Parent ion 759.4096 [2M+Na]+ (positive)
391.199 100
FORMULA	C22H28N2O3
FRAGMENTS	391.199 C22H28N2NaO3+
INSTRUMENT	Bruker timsTOF Pro 2
COLLISION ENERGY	stepped 20/40/60 eV
CCS	282.4
